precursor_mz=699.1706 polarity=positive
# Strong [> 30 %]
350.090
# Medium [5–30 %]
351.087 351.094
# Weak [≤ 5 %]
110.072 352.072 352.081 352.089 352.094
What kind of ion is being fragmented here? [2M+H]+. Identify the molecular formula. C12H14F3N5O2S. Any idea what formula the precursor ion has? C24H29F6N10O4S2+. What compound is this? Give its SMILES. Cc1nnc(CN(C)S(=O)(=O)c2ccc(C(F)(F)F)nc2)n1C. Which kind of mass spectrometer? Bruker timsTOF Pro 2. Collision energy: 40 eV. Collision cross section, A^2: 235.7.
